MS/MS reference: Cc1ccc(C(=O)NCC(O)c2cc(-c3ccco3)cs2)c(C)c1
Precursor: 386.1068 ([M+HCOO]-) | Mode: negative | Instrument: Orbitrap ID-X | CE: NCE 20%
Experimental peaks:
> 30 %: m/z 44.998	190.086
5–30 %: m/z 340.100 [C19H18NO3S-]
